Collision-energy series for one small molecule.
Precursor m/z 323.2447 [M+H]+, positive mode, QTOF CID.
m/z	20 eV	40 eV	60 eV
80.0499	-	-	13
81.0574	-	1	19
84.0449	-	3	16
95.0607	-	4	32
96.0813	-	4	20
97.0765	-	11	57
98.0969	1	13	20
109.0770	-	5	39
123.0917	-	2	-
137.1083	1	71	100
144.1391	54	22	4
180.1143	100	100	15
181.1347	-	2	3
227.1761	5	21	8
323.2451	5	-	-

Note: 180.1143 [C9H14N3O+] is the top peak at low CE, replaced by 137.1083 [C8H13N2+] once the energy is high.
{"fragments": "227.1761 C12H23N2O2+, 180.1143 C9H14N3O+, 144.1391 C8H18NO+, 137.1083 C8H13N2+, 109.0770 C6H9N2+, 98.0969 C6H12N+, 97.0765 C5H9N2+, 96.0813 C6H10N+", "formula": "C17H30N4O2", "name": "N-[1-(3,5-dimethyl-1H-pyrazol-1-yl)propan-2-yl]-3-(ethoxymethyl)piperidine-1-carboxamide", "smiles": "CCOCC1CCCN(C(=O)NC(C)Cn2nc(C)cc2C)C1"}
